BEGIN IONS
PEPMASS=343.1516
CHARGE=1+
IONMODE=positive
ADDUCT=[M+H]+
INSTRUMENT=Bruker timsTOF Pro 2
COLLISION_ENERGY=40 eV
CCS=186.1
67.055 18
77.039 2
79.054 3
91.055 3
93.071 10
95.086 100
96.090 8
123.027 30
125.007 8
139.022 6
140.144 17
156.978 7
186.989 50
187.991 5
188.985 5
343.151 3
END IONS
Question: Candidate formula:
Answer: C16H26N2O2S2
Question: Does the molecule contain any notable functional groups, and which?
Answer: tertiary amine; sulfonamide; thioether; benzene ring
Question: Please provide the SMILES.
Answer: CSc1ccccc1S(=O)(=O)NC1CCC(CN(C)C)CC1
